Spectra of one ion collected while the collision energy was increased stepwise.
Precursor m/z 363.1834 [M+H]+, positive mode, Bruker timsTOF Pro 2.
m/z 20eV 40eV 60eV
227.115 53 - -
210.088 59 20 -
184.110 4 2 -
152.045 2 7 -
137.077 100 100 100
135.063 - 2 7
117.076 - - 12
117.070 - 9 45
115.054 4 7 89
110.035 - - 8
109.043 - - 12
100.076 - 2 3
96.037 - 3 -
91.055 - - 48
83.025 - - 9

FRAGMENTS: 227.115 C9H15N4O3+, 210.088 C9H12N3O3+, 137.077 C9H10F+, 117.070 C9H9+, 115.054 C9H7+, 109.043 C7H6F+
FORMULA: C18H23FN4O3
SMILES: C1(c2nc(C)no2)CN(C(=O)NC(C)c2ccc(F)c(C)c2)CC(C)O1
